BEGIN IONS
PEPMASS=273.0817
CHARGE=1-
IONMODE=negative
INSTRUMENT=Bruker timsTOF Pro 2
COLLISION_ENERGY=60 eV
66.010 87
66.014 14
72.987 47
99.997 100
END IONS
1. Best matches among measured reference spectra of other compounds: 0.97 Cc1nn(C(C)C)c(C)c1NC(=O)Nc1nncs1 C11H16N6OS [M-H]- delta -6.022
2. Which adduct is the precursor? [M-H]-
3. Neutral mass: 274.0888
4. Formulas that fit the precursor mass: C13H14N4OS (+0.5 ppm), C10H12F2N4O3 (+4.5 ppm), C11H19N2O2PS (-5.5 ppm), C9H16F2O7 (+9.4 ppm); 31 CHNOPSFCl formulas within 10 ppm
5. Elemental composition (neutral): C13H14N4OS
6. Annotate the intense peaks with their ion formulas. 99.997 C2H2N3S-
7. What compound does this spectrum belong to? 3-[(1-phenylcyclopropyl)methyl]-1-(1,3,4-thiadiazol-2-yl)urea
8. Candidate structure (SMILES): O=C(NCC1(c2ccccc2)CC1)Nc1nncs1
